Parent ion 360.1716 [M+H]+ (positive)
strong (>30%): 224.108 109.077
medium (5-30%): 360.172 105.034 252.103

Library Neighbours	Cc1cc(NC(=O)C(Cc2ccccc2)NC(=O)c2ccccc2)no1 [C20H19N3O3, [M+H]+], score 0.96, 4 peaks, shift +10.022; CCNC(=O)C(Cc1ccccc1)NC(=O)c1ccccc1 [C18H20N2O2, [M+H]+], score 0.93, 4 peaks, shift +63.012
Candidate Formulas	C11H26FN5O5S (+1.3 ppm), C22H21N3O2 (+2.6 ppm), C18H27ClFNO3 (-5.6 ppm); 66 CHNOPSFCl formulas within 10 ppm
Formula	C22H21N3O2
Fragments	252.103 C16H14NO2+; 224.108 C15H14NO+; 109.077 C6H9N2+; 105.034 C7H5O+
Diagnostic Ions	105.034 = benzoyl
Rdbe	14
Smiles	O=C(NC(Cc1ccccc1)C(=O)NCc1cccnc1)c1ccccc1
Instrument	Bruker timsTOF Pro 2
Collision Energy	20 eV
Ccs	191.9
